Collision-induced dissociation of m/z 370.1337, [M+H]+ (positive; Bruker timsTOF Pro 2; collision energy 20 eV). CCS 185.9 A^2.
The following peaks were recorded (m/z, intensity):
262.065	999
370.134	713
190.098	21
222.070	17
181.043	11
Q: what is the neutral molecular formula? C18H19N5O2S. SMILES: COc1ccc(-n2c(C)nnc2SCC(=O)NCc2cccnc2)cc1.
